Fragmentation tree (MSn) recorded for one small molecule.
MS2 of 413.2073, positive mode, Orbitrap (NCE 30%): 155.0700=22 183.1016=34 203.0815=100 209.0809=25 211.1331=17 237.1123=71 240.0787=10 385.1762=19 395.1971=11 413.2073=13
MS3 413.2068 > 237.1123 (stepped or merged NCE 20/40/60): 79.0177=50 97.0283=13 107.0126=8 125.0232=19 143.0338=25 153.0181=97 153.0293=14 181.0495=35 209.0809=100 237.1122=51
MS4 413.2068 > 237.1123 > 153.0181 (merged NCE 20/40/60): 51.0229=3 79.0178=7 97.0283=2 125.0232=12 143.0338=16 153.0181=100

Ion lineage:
C23H29N2O5+ -(C10H12N2O)-> C13H17O4+
{"adduct": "[M+H]+", "formula": "C23H28N2O5", "smiles": "CCOc1cc(C(=O)Nc2cccc(N3CCCC3=O)c2)cc(OCC)c1OCC"}
